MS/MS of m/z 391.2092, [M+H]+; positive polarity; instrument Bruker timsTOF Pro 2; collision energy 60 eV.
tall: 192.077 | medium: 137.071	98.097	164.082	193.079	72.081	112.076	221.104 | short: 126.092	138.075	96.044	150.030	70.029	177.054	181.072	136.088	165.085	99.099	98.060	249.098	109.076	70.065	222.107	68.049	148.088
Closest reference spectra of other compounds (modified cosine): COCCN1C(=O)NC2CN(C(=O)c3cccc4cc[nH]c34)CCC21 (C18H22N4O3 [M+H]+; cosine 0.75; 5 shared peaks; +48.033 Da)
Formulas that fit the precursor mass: C18H32ClFN4S (-0.3 ppm), C18H26N6O4 (+0.9 ppm), C15H32F2N2O5S (+4.9 ppm), C20H35ClO3S (+6.1 ppm), C14H28FN8O2P (-9.6 ppm); 75 CHNOPSFCl formulas within 10 ppm
Which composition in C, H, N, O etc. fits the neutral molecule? C18H26N6O4
Which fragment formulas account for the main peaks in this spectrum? 221.104 C10H13N4O2+; 192.077 C9H10N3O2+; 137.071 C7H9N2O+; 126.092 C7H12NO+; 112.076 C6H10NO+; 98.097 C6H12N+; 72.081 C4H10N+
SMILES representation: C(CCC(=O)NC(C)C(=O)N1CCCC1)n1cnc2c1c(=O)n(C)c(=O)n2C
